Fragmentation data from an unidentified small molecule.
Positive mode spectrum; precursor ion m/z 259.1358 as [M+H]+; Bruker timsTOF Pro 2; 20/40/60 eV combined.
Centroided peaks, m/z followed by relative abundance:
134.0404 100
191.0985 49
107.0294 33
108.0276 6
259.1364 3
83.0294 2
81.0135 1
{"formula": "C14H15FN4", "smiles": "CC(Cn1cccn1)NCc1ccc(C#N)cc1F"}
